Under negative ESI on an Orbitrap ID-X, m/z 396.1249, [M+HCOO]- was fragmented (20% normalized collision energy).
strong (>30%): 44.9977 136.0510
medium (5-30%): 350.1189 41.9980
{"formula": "C16H19ClFN5O", "fragments": "350.1189 C16H18ClFN5O-, 136.0510 C6H6N3O-, 41.9980 CNO-", "diagnostic_ions": "41.9980 = cyanate", "groups": "aniline nitrogen; urea; benzene ring; piperazine; pyrazole; aryl fluoride; aryl chloride", "smiles": "Cc1cc(CNC(=O)N2CCN(c3ccc(F)cc3Cl)CC2)n[nH]1"}
